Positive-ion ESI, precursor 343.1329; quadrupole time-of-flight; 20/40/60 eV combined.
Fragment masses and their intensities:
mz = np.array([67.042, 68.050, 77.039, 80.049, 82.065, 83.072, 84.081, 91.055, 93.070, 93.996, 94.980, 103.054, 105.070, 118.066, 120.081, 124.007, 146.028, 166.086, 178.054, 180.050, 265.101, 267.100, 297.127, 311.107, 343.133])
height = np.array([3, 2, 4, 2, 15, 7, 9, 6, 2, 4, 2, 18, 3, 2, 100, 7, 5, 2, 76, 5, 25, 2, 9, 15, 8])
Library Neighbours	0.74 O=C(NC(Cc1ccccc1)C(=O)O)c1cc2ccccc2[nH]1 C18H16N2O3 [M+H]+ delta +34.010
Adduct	[M+H]+
Candidate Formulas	C16H18N6OS (-1.9 ppm), C15H22N2O5S (+2.0 ppm), C21H15FN4 (-7.2 ppm), C14H21F3O6 (-9.9 ppm); 74 CHNOPSFCl formulas within 10 ppm
Formula	C15H22N2O5S
Diagnostic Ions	120.081 = phenylalanine immonium; 91.055 = benzyl/tropylium; 84.081 = tetrahydropyridinium (piperidine type)
Smiles	COC1CCN(S(=O)(=O)NC(Cc2ccccc2)C(=O)O)CC1
Name	(2S)-2-{[(4-methoxypiperidin-1-yl)sulfonyl]amino}-3-phenylpropanoic acid
